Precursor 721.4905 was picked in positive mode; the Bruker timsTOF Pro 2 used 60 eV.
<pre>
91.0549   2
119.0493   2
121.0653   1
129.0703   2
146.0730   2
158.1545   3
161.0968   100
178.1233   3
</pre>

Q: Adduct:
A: [2M+H]+
Q: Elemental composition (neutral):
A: C21H32N2O3
Q: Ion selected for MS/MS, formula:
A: C42H65N4O6+
Q: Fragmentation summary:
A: 178.1233 C11H16NO+, 161.0968 C11H13O+
Q: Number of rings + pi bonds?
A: 7
Q: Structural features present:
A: methoxy, urea, benzene ring
Q: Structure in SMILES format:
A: COc1ccc(C(NC(=O)NC2CCC(OC(C)C)CC2)C2CC2)cc1
